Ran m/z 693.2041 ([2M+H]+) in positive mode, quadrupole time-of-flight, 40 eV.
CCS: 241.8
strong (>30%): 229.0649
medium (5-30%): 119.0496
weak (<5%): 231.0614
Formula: C17H18N2O4S
Fragments: 119.0496 C8H7O+
Smiles: CS(=O)(=O)c1ccc(CNC(=O)NC2COc3ccccc32)cc1
